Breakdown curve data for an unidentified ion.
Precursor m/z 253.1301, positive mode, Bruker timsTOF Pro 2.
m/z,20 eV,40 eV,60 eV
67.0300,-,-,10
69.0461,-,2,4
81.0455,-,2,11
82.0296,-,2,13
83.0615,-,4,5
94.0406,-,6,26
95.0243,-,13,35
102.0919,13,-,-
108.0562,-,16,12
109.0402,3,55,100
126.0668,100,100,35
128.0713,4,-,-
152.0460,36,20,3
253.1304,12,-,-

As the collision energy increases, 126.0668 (C5H8N3O+) gives way to 109.0402 (C5H5N2O+) as the dominant ion.
ADDUCT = [M+H]+
FRAGMENTS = 152.0460 C6H6N3O2+; 126.0668 C5H8N3O+; 109.0402 C5H5N2O+; 108.0562 C5H6N3+; 102.0919 C5H12NO+; 95.0243 C4H3N2O+; 94.0406 C4H4N3+; 82.0296 C4H4NO+
FORMULA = C11H16N4O3
SMILES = COc1nccc(NC(=O)N(CCO)C2CC2)n1
